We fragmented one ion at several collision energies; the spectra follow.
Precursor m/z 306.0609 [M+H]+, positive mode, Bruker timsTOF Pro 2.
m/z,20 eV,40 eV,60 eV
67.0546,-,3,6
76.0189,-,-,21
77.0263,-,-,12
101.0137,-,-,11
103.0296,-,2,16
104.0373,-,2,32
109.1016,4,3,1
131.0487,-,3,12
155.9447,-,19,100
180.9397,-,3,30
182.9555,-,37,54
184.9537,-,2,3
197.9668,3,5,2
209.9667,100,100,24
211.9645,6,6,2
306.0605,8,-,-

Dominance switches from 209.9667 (C7H5BrN3+) to 155.9447 (C5H3BrN+) across the collision energy range.
Assigned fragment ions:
209.9667 C7H5BrN3+; 182.9555 C6H4BrN2+; 180.9397 C6H2BrN2+; 155.9447 C5H3BrN+; 131.0487 C7H5N3+; 104.0373 C6H4N2+; 103.0296 C6H3N2+; 101.0137 C6HN2+
Provide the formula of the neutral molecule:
C14H16BrN3
Canonical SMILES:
N#Cc1cc(Br)cnc1N1CCC12CCCCC2
State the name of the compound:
2-{1-azaspiro[3.5]nonan-1-yl}-5-bromopyridine-3-carbonitrile
